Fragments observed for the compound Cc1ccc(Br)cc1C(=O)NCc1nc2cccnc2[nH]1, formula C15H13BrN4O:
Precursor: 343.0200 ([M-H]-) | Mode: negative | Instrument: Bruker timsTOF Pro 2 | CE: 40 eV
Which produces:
MAJOR at m/z 78.9179 [Br-].
MODERATE at m/z 118.0412 [C6H4N3-]; 173.0458 [C8H5N4O-].
Ion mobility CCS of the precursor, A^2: 193.6
